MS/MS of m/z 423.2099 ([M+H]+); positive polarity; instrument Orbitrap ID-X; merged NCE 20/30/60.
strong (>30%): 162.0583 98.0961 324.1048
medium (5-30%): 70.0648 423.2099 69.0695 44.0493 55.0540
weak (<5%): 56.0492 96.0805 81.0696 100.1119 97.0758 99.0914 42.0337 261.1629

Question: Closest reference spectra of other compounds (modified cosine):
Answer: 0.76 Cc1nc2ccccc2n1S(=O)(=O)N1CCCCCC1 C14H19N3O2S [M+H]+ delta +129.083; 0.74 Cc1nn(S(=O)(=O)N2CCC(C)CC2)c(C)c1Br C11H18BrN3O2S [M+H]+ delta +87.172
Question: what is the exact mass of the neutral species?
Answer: 422.2021
Question: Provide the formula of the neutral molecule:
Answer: C17H34N4O4S2
Question: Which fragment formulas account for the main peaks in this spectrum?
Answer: 324.1048 C11H22N3O4S2+, 162.0583 C6H12NO2S+, 98.0961 C6H12N+, 70.0648 C4H8N+, 69.0695 C5H9+, 56.0492 C3H6N+, 55.0540 C4H7+, 44.0493 C2H6N+
Question: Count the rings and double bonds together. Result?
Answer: 3
Question: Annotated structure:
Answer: O=S(=O)(N1CCCCCC1)N1CCCN(S(=O)(=O)N2CCCCCC2)CC1
Question: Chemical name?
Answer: 1,4-bis(1-azepanylsulfonyl)-1,4-diazepane
